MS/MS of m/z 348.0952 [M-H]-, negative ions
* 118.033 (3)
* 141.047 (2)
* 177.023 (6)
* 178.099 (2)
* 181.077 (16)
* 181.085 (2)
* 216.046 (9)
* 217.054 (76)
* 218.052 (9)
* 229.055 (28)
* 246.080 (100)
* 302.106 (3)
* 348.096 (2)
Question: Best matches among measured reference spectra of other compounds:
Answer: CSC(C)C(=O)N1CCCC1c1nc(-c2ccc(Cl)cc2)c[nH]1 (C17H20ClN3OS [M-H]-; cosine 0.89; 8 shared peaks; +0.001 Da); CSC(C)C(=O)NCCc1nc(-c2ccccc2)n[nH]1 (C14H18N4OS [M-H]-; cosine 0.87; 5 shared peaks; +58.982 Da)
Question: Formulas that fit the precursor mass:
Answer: C17H20ClN3OS (+2.6 ppm), C15H22ClFNO3P (+4.3 ppm), C10H17ClFN9S (+7.0 ppm), C15H19F3NO3P (-8.6 ppm), C16H19ClF3NO2 (-9.1 ppm); 87 CHNOPSFCl formulas within 10 ppm
Question: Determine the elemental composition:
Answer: C17H20ClN3OS
Question: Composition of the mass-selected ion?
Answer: C17H19ClN3OS-
Question: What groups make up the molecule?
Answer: amide, thioether, benzene ring, pyrrolidine, imidazole, aryl chloride
Question: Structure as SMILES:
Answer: CSC(C)C(=O)N1CCCC1c1nc(-c2ccccc2Cl)c[nH]1
Question: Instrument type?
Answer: Bruker timsTOF Pro 2
Question: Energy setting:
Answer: 40 eV
Question: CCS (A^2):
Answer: 182.0
